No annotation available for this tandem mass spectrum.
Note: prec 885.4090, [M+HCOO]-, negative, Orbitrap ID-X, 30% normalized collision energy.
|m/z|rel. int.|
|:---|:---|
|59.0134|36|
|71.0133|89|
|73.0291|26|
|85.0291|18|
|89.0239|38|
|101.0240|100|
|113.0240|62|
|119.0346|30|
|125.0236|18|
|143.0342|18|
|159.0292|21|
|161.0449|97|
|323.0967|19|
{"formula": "C42H64O17", "smiles": "COC1CC(OC2CCC3(C)C(CCC45CCC(C6=CC(=O)OC6)C(C)(CCC43)C5=O)C2)OC(C)C1OC1OC(COC2OC(CO)C(O)C(O)C2O)C(O)C(O)C1O"}
